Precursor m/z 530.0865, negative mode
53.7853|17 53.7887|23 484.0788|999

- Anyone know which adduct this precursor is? [M+HCOO]-
- Elemental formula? C20H17Cl2N9O2
- Assign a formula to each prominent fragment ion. 484.0788 C20H16Cl2N9O2-
- Can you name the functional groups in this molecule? nitro; benzene ring; pyridine; imidazole; pyrimidine; aryl chloride
- Tentative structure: Nc1nc(NCCNc2ncc(-n3ccnc3)c(-c3ccc(Cl)cc3Cl)n2)ccc1[N+](=O)[O-]
- Instrument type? Orbitrap ID-X
- Collision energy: NCE 15
